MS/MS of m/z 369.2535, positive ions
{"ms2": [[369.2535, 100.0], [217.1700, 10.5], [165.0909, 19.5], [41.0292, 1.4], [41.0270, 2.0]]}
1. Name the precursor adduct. [M+H]+
2. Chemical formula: C23H32N2O2
3. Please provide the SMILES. COc1ccc(CCN2CCN(CCCc3ccccc3)CC2)cc1OC
4. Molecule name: Cutamesine
5. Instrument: Orbitrap ID-X
6. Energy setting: NCE 20%
